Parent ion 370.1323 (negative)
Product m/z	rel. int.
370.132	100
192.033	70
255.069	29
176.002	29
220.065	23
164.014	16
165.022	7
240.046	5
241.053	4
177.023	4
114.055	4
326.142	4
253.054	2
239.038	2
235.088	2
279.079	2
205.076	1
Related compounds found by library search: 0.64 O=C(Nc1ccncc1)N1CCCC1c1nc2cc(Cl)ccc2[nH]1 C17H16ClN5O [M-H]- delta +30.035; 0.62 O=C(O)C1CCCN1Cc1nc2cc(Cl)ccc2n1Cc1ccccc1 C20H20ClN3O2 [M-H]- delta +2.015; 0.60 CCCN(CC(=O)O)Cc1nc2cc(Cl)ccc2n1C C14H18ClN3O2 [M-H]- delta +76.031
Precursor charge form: [M-H]-
Neutral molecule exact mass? 371.1401
Give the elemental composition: C20H22ClN3O2
What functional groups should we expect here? carboxylic acid; tertiary amine; benzene ring; imidazole; aryl chloride
Name: 2-{[(1-benzyl-5-chloro-1H-1,3-benzodiazol-2-yl)methyl](propan-2-yl)amino}acetic acid
Give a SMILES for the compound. CC(C)N(CC(=O)O)Cc1nc2cc(Cl)ccc2n1Cc1ccccc1
Instrument: Bruker timsTOF Pro 2
Collision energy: stepped 20/40/60 eV
Collision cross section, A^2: 203.1
